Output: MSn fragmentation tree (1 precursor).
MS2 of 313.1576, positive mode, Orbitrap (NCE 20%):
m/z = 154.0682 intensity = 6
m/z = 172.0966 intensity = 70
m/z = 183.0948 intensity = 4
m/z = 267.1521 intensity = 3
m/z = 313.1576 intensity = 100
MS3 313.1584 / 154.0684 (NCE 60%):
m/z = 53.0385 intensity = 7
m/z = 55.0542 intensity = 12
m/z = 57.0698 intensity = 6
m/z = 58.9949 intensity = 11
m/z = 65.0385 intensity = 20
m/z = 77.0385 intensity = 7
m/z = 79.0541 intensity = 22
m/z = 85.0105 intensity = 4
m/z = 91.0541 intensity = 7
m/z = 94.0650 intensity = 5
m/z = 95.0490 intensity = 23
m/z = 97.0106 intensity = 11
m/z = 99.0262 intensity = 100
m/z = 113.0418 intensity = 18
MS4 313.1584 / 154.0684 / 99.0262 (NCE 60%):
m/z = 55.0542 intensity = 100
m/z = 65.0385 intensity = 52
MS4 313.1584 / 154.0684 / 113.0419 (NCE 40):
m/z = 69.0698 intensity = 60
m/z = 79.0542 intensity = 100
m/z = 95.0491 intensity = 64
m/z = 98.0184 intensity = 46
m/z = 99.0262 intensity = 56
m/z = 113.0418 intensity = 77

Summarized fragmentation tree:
C15H25N2O3S+, minus C7H13NO3 gives C8H12NS+, minus C3H5N gives C5H7S+
C15H25N2O3S+, minus C7H13NO3 gives C8H12NS+, minus C2H3N gives C6H9S+
adduct	[M+H]+
formula	C15H24N2O3S
smiles	COC1(C(=O)O)CCN(Cc2nc(C(C)(C)C)cs2)CC1
